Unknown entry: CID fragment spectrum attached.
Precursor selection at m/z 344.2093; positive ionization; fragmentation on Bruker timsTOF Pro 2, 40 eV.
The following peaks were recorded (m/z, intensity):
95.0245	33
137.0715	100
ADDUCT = [M+H]+
NEUTRAL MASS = 343.2008
PRECURSOR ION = C18H26N5O2+
FRAGMENTS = 137.0715 C7H9N2O+; 95.0245 C4H3N2O+
FORMULA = C18H25N5O2
SMILES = CCCn1cc(C(=O)N2CCCCC2c2nnc(C3CCC3)o2)cn1
